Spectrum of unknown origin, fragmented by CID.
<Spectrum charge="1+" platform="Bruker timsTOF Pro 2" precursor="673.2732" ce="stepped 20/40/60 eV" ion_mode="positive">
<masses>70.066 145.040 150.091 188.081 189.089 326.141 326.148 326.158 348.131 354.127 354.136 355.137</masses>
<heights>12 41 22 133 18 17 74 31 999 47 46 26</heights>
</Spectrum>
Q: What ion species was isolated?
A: [2M+Na]+
Q: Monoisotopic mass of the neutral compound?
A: 325.1426
Q: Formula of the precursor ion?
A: C36H38N6NaO6+
Q: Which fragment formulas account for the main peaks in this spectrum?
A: 348.131 C18H19N3NaO3+; 145.040 C8H5N2O+
Q: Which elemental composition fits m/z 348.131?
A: C18H19N3NaO3+
Q: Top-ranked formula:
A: C18H19N3O3
Q: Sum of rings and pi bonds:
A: 11
Q: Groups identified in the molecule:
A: amide; nitrile; benzene ring; pyrrolidine
Q: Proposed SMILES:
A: Cc1cc(C2CCCN2C(=O)C(C)Oc2ccc(C#N)cc2)on1
Q: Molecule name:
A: 4-({1-[2-(3-methyl-1,2-oxazol-5-yl)pyrrolidin-1-yl]-1-oxopropan-2-yl}oxy)benzonitrile
